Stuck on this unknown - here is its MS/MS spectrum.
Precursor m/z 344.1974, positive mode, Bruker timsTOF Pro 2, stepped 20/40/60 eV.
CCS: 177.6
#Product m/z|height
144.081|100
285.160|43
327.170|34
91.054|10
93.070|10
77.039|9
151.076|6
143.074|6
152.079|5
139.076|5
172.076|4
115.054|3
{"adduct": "[M+H]+", "neutral_losses": "H3N (ammonia) to 327.170", "formula": "C19H25N3O3", "smiles": "Cc1cn(CC(=O)NC(CC(N)=O)C2CCOCC2)c2ccccc12", "name": "3-[2-(3-methyl-1H-indol-1-yl)acetamido]-3-(oxan-4-yl)propanamide"}
